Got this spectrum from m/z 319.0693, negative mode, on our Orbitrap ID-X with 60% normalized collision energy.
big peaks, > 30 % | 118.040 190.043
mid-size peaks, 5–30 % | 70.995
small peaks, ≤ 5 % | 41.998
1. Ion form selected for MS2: [M-H]-
2. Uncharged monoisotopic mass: 320.0766
3. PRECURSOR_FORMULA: C14H15N4OS2-
4. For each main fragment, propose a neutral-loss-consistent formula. 70.995 C3H3S-
5. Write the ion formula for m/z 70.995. C3H3S-
6. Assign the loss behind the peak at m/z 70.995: C11H12N4OS
7. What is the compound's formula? C14H16N4OS2
8. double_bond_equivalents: 9
9. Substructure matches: amide, thioether, pyridine, thiazole
10. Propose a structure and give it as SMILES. Cc1nc(Nc2ccccn2)sc1C(=O)N1CCSCC1
11. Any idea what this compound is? N-[4-METHYL-5-(THIOMORPHOLINE-4-CARBONYL)-1,3-THIAZOL-2-YL]PYRIDIN-2-AMINE
